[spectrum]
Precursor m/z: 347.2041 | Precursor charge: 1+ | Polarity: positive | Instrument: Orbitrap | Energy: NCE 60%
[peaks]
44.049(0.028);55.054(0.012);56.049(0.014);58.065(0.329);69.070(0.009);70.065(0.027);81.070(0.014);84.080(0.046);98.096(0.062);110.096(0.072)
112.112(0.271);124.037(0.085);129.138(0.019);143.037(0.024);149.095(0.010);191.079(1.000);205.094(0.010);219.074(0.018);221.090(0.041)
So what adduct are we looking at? [M+H]+
What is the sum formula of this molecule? C16H25F3N4O
Which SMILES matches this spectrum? Cc1nn(CC(F)(F)F)c(C)c1CC(=O)NCC1CCCN(C)C1
